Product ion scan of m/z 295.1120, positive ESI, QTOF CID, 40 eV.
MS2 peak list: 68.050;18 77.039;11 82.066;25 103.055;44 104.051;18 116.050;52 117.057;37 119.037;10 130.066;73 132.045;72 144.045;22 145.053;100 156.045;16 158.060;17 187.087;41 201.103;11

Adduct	[M+H]+
Fragments	145.053 C9H7NO+, 132.045 C8H6NO+, 130.066 C9H8N+
Formula	C14H18N2O3S
Smiles	CCS(=O)(=O)CCN1CC(Oc2ccc(C#N)cc2)C1
